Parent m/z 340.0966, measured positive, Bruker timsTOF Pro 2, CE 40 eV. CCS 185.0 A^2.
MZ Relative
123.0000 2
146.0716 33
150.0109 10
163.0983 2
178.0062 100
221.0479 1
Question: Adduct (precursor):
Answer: [M+H]+
Question: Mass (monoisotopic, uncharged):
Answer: 339.0887
Question: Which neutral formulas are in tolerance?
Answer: C17H14ClN5O (+1.9 ppm), C16H14N5O2P (+2.4 ppm), C10H16F2N5O4P (-4.3 ppm); 86 CHNOPSFCl formulas within 10 ppm
Question: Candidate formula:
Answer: C17H14ClN5O
Question: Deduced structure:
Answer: N#Cc1cccnc1NCCNC(=O)c1c[nH]c2cc(Cl)ccc12
